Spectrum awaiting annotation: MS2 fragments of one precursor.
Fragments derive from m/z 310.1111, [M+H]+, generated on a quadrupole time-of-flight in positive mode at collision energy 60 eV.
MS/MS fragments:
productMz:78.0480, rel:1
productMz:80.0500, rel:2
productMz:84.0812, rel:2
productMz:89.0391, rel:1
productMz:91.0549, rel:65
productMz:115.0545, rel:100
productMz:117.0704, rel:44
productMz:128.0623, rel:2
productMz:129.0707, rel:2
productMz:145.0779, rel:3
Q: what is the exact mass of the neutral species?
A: 309.1035
Q: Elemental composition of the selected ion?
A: C15H20NO4S+
Q: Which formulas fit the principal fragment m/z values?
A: 117.0704 C9H9+, 115.0545 C9H7+, 91.0549 C7H7+
Q: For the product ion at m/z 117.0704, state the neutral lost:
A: C6H11NO4S
Q: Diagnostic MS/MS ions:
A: 91.0549 = benzyl/tropylium
Q: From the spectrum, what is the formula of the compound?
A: C15H19NO4S
Q: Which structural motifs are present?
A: carboxylic acid; sulfonamide; benzene ring
Q: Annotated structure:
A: O=C(O)CN(C1CCC1)S(=O)(=O)c1ccc2c(c1)CCC2
